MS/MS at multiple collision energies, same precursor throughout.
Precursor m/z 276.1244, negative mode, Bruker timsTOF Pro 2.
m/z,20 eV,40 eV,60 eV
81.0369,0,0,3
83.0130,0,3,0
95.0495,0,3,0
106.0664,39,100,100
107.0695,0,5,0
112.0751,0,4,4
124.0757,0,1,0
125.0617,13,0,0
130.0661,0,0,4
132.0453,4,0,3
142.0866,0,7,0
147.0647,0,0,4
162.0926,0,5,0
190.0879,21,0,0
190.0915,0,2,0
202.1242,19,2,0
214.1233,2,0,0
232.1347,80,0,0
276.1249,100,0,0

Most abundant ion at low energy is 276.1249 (C15H18NO4-); at high energy it is 106.0664 (C7H8N-).
Adduct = [M-H]-
Fragments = 232.1347 C14H18NO2-; 202.1242 C13H16NO-; 190.0879 C11H12NO2-; 125.0617 C7H9O2-; 106.0664 C7H8N-
Formula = C15H19NO4
Smiles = Cc1ccc(C(=O)O)cc1NC(=O)CCC1CCCO1
Name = 4-methyl-3-[3-(oxolan-2-yl)propanamido]benzoic acid
